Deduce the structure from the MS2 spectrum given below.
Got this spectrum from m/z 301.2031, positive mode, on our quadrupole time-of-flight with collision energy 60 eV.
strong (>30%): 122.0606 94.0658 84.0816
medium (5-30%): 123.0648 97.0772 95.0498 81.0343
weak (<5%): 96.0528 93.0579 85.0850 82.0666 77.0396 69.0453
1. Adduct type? [M+H]+
2. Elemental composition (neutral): C17H24N4O
3. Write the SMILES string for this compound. CCn1ccnc1C1CCCCN1Cc1nc(C)ccc1O
4. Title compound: 2-{[2-(1-ethyl-1H-imidazol-2-yl)piperidin-1-yl]methyl}-6-methylpyridin-3-ol
